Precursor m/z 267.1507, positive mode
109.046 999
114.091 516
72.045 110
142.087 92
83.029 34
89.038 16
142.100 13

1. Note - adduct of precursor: [M+H]+
2. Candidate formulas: C14H19FN2O2 (+1.4 ppm), C11H20F2N2O3 (-2.9 ppm), C7H16F2N8O (+7.2 ppm); 12 CHNOPSFCl formulas within 10 ppm
3. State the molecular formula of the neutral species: C14H19FN2O2
4. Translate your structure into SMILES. CN(C)C(=O)CCCC(=O)NCc1ccc(F)cc1
5. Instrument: Bruker timsTOF Pro 2
6. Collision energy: 40 eV
7. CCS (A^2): 165.1
